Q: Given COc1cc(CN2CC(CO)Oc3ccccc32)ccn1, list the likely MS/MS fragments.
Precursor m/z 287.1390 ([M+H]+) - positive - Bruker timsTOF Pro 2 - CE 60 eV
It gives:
| m/z | rel. int. |
|---|---|
| 77.040 | 4 |
| 78.035 | 12 |
| 80.050 | 55 |
| 91.042 | 100 |
| 93.034 | 3 |
| 93.058 | 4 |
| 94.066 | 14 |
| 106.065 | 5 |
| 108.046 | 7 |
| 109.052 | 6 |
| 110.061 | 7 |
| 120.045 | 23 |
| 122.061 | 4 |
| 123.068 | 82 |
| 134.060 | 5 |
| 146.061 | 6 |
